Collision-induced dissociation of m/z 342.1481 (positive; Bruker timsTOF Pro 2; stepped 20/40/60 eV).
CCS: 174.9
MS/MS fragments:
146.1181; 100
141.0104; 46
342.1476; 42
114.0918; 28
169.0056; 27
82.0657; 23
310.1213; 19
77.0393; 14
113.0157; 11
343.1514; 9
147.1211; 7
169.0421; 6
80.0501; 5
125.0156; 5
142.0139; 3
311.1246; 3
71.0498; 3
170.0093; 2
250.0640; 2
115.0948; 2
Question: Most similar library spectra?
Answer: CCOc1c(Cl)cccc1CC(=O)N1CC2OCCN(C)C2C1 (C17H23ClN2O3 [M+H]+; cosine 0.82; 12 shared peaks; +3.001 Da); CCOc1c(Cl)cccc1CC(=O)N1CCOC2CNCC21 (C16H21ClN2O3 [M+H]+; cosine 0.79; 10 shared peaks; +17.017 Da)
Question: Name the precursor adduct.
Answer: [M+H]+
Question: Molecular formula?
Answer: C17H24ClNO4
Question: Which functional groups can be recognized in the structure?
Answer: amide, methoxy, benzene ring, pyrrolidine, aryl chloride
Question: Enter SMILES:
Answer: CCOc1c(Cl)cccc1CC(=O)N1CC(OC)CC1COC
